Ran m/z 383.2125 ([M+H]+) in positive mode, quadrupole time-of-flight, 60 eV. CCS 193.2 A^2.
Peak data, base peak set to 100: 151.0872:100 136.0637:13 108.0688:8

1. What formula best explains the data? C18H30N4O3S
2. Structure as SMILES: CC(C)c1cc(C(=O)N2CCCC(S(=O)(=O)NC3CCCC3)C2)nn1C
